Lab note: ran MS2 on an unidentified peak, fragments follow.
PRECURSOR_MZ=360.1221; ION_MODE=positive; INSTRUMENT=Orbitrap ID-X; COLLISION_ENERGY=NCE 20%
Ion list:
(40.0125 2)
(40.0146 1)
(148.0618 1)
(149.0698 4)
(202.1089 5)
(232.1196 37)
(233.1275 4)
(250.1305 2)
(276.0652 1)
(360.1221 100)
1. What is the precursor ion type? [M+H]+
2. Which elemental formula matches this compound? C17H18ClN5O2
3. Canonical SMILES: Nc1ncnc2c1c(COc1cccc(Cl)c1)nn2C1CCOCC1
